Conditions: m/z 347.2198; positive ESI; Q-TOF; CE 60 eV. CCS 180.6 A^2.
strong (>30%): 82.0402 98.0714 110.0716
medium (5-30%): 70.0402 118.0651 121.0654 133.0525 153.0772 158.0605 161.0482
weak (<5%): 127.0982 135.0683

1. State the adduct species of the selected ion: [M+H]+
2. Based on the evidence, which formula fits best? C17H26N6O2
3. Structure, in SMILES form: CCn1cnnc1CNC(=O)NCC(c1cccc(OC)c1)N(C)C
4. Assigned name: 1-[2-(dimethylamino)-2-(3-methoxyphenyl)ethyl]-3-[(4-ethyl-4H-1,2,4-triazol-3-yl)methyl]urea
